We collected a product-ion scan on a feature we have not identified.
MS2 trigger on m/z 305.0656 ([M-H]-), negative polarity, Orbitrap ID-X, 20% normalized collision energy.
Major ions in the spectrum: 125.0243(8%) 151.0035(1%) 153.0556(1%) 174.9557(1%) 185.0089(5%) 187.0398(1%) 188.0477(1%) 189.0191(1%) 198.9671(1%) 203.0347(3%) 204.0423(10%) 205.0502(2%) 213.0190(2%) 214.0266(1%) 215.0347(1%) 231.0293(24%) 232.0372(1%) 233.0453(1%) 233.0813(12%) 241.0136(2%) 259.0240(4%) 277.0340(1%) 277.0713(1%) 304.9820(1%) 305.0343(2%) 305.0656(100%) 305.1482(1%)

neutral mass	306.0740
precursor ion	C15H13O7-
fragments	259.0240 C13H7O6-; 233.0813 C13H13O4-; 231.0293 C12H7O5-; 204.0423 C11H8O4-; 125.0243 C6H5O3-
neutral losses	C2H6O (ethanol) to 259.0240
formula	C15H14O7
rdbe	9
groups	ester, ketone, phenol, benzene ring, furan
smiles	CCOC(=O)c1ccc(CC(=O)c2ccc(O)c(O)c2O)o1
name	Ethyl 5-)2-oxo-2-(2,3,4-trihydroxyphenyl)ethyl(furan-2-carboxylate
